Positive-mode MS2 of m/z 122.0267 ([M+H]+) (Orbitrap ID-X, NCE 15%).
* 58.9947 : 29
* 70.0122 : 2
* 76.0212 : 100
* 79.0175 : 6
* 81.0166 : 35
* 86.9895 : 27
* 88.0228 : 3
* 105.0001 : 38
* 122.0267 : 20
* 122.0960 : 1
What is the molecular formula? C3H7NO2S
Peak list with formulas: 105.0001 C3H5O2S+, 76.0212 C2H6NS+, 58.9947 C2H3S+
Structural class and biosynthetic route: Amino acids and Peptides; Small peptides
Top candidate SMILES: NC(CS)C(=O)O
Common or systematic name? L-cysteine
